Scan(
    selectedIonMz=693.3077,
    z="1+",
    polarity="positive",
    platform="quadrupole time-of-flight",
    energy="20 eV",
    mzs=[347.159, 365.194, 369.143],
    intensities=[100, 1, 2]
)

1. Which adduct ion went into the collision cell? [2M+H]+
2. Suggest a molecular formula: C16H21F3N2O3
